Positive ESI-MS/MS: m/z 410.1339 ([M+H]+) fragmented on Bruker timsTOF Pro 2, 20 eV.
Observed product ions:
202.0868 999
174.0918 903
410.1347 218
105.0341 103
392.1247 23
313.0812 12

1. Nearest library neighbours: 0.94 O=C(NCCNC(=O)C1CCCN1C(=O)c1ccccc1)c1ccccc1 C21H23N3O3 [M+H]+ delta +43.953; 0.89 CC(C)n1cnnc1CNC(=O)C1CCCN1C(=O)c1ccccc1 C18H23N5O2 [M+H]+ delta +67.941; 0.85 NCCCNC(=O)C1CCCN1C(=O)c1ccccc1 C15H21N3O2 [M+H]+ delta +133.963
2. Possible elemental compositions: C22H20FN3O2S (+1.5 ppm), C15H24ClF4NO5 (-3.2 ppm), C12H24ClN9OS2 (+7.9 ppm); 174 CHNOPSFCl formulas within 10 ppm
3. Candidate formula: C22H20FN3O2S
4. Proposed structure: O=C(Nc1ncc(Cc2ccc(F)cc2)s1)C1CCCN1C(=O)c1ccccc1
